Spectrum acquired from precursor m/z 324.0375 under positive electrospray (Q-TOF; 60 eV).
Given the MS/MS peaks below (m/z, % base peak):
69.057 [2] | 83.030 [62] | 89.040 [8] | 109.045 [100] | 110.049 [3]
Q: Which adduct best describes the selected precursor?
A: [M+H]+
Q: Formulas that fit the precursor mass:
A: C16H15Cl2NS (0.0 ppm), C9H8F3N5O3S (+0.7 ppm), C11H14FNO5S2 (+1.5 ppm), C14H14ClN3S2 (-4.8 ppm); 84 CHNOPSFCl formulas within 10 ppm
Q: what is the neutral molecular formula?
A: C11H14FNO5S2
Q: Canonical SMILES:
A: Cc1cc(F)cc(S(=O)(=O)NC2CS(=O)(=O)CC2O)c1
